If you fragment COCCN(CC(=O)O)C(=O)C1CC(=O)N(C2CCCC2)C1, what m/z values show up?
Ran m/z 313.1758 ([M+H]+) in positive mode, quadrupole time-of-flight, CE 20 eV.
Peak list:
216.0873 : 100 C9H14NO5+, 313.1762 : 72 C15H25N2O5+, 98.0969 : 51 C6H12N+, 213.0878 : 28 C9H13N2O4+, 245.1136 : 23 C10H17N2O5+, 134.0819 : 18 C5H12NO3+, 281.1504 : 16 C14H21N2O4+, 198.1129 : 3, 88.0759 : 3 C4H10NO+, 156.0662 : 3 C7H10NO3+, 199.1094 : 3 C9H15N2O3+, 267.1708 : 3 C14H23N2O3+, 84.0449 : 2 C4H6NO+
CCS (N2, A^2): 171.9
